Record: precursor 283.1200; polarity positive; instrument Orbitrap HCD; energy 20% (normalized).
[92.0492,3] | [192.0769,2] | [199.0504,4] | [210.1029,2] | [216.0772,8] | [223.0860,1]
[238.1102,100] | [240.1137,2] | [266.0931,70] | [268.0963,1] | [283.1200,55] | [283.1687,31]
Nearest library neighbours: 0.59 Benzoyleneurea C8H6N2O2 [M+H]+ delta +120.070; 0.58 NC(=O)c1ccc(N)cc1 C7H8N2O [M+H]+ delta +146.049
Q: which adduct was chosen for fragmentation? [M+H]+
What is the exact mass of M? 282.1117
So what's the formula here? C15H14N4O2
